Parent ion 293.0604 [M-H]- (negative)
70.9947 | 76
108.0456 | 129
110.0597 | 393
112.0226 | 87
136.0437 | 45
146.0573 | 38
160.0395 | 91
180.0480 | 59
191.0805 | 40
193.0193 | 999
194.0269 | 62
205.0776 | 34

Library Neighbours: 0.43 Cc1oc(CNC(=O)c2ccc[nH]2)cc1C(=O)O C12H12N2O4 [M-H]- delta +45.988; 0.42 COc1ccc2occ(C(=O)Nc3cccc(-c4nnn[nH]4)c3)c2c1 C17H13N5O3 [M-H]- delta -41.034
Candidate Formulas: C13H14N2O4S (+0.8 ppm), C16H11ClN4 (+1.5 ppm), C8H15ClN6O2S (+3.8 ppm), C6H14F3N4O4P (-9.5 ppm); 58 CHNOPSFCl formulas within 10 ppm
Formula: C13H14N2O4S
Fragments: 205.0776 C11H13N2S-; 112.0226 C5H6NS-; 110.0597 C6H8NO-; 108.0456 C6H6NO-
Groups: carboxylic acid; amide; furan; thiazole
Smiles: Cc1nc(C)c(C(=O)NCc2cc(C(=O)O)c(C)o2)s1
Instrument: Bruker timsTOF Pro 2
Collision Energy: 40 eV
Ccs: 192.0
